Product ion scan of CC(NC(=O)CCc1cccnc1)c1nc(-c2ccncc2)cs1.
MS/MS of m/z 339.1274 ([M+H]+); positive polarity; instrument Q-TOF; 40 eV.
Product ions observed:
mz | norm. int. | Ion
--- | --- | ---
92.050 | 4 | C6H6N+
106.066 | 24 | C7H8N+
134.061 | 10 | C8H8NO+
136.022 | 12 | 
151.087 | 4 | C8H11N2O+
163.034 | 13 | C8H7N2S+
189.049 | 100 | C10H9N2S+
191.045 | 7 | 
206.075 | 14 | C10H12N3S+
CCS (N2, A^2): 173.9
